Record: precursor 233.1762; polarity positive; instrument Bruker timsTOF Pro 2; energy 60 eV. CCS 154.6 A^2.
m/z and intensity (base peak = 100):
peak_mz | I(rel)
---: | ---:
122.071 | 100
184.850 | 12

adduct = [M+H-H2O]+
formula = C13H22N4O
name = 1-{[2-(dimethylamino)pyrimidin-4-yl]methyl}-4-methylpiperidin-4-ol
smiles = CN(C)c1nccc(CN2CCC(C)(O)CC2)n1
